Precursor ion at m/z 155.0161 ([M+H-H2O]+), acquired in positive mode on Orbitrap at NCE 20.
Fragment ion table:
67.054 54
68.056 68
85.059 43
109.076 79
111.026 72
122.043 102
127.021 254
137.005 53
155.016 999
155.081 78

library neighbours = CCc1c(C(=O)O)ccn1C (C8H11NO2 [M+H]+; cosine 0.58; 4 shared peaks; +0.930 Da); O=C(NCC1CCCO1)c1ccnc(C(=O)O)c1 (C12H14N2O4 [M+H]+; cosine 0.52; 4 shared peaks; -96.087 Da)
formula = C7H8O3S
precursor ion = C7H7O2S+
